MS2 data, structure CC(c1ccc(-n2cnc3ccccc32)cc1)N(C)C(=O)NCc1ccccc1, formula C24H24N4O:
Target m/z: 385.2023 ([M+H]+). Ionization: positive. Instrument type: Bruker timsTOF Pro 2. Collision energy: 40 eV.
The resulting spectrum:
strong (>30%): 252.150 [C16H18N3+]
medium (5-30%): 221.108 [C15H13N2+] 237.127
weak (<5%): 195.092 [C13H11N2+] 385.203 [C24H25N4O+]
CCS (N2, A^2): 202.5
